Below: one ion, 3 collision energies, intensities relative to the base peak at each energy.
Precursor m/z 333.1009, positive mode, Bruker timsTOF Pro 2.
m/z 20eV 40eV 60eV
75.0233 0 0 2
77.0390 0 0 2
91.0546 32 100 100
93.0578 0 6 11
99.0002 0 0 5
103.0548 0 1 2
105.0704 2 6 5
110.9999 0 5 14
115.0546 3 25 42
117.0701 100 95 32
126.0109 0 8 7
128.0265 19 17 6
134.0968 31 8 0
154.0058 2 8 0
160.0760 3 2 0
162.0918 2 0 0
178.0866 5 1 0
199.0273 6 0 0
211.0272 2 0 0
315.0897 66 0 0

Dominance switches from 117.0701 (C9H9+) to 91.0546 (C7H7+) across the collision energy range.
Precursor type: [M+H]+
Fragmentation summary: 315.0897 C17H16ClN2O2+; 134.0968 C9H12N+; 128.0265 C6H7ClN+; 117.0701 C9H9+; 115.0546 C9H7+; 110.9999 C6H4Cl+; 93.0578 C6H7N+; 91.0546 C7H7+
Give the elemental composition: C17H17ClN2O3
In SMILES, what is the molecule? O=C(Nc1cccc(Cl)c1)C(=O)NC(CO)Cc1ccccc1
Which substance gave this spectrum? N'-(3-chlorophenyl)-N-[(2R)-1-hydroxy-3-phenylpropan-2-yl]ethanediamide
